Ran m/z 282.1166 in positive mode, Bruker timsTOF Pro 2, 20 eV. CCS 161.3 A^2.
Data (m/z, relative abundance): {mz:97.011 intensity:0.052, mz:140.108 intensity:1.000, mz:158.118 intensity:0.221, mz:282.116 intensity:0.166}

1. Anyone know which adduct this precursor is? [M+H]+
2. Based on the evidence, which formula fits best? C14H19NO3S
3. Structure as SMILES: C1CCN(C(=O)Cc2ccsc2)C(CCC(=O)O)C1
4. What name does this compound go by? 3-{1-[2-(thiophen-3-yl)acetyl]piperidin-2-yl}propanoic acid
